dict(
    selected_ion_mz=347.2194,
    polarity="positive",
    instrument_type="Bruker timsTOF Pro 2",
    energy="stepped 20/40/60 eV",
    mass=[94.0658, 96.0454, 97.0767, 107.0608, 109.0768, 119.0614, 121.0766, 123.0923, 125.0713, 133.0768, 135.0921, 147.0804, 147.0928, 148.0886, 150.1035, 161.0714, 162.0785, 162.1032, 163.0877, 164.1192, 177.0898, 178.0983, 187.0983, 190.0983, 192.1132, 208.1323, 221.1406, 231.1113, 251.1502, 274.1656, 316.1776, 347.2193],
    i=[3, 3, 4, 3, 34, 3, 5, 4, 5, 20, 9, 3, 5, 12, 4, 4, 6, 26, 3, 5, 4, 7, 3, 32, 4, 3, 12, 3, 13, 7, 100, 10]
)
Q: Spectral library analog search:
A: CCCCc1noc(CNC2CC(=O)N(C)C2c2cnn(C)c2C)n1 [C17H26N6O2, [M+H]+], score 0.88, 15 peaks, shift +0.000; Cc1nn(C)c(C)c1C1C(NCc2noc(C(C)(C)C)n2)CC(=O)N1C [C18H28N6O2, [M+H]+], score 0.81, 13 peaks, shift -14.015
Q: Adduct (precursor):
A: [M+H]+
Q: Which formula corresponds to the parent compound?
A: C17H26N6O2
Q: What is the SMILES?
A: Cc1c(C2C(NCc3noc(C(C)(C)C)n3)CC(=O)N2C)cnn1C
